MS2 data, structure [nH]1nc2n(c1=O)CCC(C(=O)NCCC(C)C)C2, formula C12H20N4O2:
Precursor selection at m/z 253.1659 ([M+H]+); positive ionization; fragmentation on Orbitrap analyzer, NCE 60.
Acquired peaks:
+++ [> 30 %]	138.0658
++ [5–30 %]	41.0384 43.0541 68.0491 95.0600 96.0440 96.0678
+ [≤ 5 %]	82.0648
